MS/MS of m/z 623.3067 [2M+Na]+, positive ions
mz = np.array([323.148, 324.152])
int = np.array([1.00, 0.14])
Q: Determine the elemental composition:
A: C16H20N4O2
Q: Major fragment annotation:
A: 323.148 C16H20N4NaO2+
Q: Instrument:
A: Bruker timsTOF Pro 2
Q: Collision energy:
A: 40 eV
Q: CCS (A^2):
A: 262.1
